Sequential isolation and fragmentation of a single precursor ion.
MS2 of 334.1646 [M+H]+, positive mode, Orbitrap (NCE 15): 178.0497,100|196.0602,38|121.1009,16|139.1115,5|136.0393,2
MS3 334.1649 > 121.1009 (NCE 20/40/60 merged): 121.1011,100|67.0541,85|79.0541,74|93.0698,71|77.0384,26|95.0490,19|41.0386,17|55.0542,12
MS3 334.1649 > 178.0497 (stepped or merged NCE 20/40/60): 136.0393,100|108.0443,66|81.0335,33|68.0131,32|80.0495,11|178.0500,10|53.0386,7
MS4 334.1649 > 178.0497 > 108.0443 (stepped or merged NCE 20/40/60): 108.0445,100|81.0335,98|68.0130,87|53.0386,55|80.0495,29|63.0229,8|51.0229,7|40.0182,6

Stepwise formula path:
C18H24NO5+ -(C9H11NO5)-> C9H13+
C18H24NO5+ -(C9H16O2)-> C9H8NO3+ -(C3H2O2)-> C6H6NO+
Formula	C18H23NO5
Smiles	CC(=O)Oc1ccc(NC(=O)CCC2CCCCC2)c(C(=O)O)c1
Name	5-(acetyloxy)-2-[(3-cyclohexylpropanoyl)amino]benzoic acid
